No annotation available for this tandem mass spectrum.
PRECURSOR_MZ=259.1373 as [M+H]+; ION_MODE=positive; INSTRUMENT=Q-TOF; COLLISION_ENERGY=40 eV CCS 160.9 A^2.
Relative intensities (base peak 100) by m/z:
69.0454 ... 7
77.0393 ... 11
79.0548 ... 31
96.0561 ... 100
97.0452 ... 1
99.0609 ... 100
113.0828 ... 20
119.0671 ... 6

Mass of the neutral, [M+H]+ basis: 259.1373 - 1.0073 = 258.1300 Da
Accurate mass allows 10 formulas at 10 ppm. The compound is C11H16F2N4O (+3.1 ppm, 5 rings plus double bonds).
Fragment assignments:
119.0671 C6H9F2+, loss of C5H8N4O
113.0828 C4H9N4+, loss of C7H8F2O
99.0609 C6H8F+, loss of C5H9FN4O
96.0561 C4H6N3+, loss of C7H11F2NO
79.0548 C6H7+, loss of C5H10F2N4O
Rough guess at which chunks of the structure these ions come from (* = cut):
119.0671 *C1CCC(F)(F)CC1
113.0828 *NCc1ncn(C)n1
96.0561 *Cc1ncn(C)n1
Everything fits 4,4-difluoro-N-[(1-methyl-1H-1,2,4-triazol-3-yl)methyl]cyclohexane-1-carboxamide, C11H16F2N4O, SMILES Cn1cnc(CNC(=O)C2CCC(F)(F)CC2)n1.
